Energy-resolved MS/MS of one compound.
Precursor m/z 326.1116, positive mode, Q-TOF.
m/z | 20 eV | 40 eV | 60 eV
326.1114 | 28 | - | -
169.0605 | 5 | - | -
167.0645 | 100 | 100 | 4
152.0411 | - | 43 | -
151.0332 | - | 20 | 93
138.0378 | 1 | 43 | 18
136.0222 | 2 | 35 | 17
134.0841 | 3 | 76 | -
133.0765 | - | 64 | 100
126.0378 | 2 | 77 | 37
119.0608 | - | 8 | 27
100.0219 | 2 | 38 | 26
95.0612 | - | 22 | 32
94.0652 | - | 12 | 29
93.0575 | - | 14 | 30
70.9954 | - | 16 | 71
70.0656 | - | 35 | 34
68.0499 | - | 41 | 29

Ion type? [M+H]+. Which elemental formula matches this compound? C13H19N5OS2. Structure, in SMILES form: CCCn1c(O)nnc1SCc1csc(N(C)C2CC2)n1. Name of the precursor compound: 5-[({2-[cyclopropyl(methyl)amino]-1,3-thiazol-4-yl}methyl)sulfanyl]-4-propyl-4H-1,2,4-triazol-3-ol.
